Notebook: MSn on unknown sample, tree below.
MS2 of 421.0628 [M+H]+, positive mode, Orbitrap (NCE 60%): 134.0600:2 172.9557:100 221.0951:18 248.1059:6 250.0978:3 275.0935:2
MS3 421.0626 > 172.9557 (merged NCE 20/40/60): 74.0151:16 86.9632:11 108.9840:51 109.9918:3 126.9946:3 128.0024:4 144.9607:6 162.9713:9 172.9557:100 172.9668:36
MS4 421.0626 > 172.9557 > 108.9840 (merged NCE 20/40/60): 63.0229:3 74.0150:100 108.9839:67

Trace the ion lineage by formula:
C22H15Cl2N4O+ -(C15H12N4)-> C7H3Cl2O+ -(CHClO)-> C6H2Cl+
What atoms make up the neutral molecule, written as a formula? C22H14Cl2N4O
SMILES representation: O=C(Nc1ccc2[nH]nc(-c3ccc4[nH]ccc4c3)c2c1)c1c(Cl)cccc1Cl
State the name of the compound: MD2-TLR4-IN-1
